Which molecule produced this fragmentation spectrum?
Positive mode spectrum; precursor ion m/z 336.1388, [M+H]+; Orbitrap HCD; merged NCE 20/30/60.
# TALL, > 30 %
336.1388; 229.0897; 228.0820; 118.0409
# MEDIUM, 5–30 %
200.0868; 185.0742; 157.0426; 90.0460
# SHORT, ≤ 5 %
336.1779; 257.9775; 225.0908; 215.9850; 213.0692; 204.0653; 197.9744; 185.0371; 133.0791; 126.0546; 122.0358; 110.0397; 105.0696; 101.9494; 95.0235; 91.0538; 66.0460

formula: C21H18FNO2
groups: amide, benzene ring, aryl fluoride
smiles: Cc1cccc(OCc2ccc(C(=O)Nc3ccc(F)cc3)cc2)c1
name: N-(4-fluorophenyl)-4-[(3-methylphenoxy)methyl]benzamide
